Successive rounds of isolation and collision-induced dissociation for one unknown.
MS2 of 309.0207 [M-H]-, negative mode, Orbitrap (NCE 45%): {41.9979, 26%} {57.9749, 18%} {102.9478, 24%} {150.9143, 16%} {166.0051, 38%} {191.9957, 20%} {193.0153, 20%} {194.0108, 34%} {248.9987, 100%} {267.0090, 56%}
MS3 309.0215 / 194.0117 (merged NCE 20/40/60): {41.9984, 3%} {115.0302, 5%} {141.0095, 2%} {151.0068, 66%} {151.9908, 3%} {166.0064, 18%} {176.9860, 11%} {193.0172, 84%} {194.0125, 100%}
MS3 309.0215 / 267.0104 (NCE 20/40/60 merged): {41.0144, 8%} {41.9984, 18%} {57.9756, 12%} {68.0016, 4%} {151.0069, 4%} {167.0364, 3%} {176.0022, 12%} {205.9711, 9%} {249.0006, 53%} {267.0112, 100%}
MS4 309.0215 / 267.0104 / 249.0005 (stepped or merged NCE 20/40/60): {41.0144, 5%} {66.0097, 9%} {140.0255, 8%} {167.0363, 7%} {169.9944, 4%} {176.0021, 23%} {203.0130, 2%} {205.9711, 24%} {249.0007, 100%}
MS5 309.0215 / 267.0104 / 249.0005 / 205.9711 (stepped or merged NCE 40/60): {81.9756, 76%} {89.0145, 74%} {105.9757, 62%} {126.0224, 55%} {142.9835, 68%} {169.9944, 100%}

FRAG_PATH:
C12H10ClN4O2S-, minus C2H2O gives C10H8ClN4OS-, minus H2O gives C10H6ClN4S-, minus CH3N2 gives C9H3ClN2S-
{"formula": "C12H11ClN4O2S", "smiles": "CSc1nc(=O)c(-c2cc(Cl)ccc2NC(C)=O)n[nH]1"}
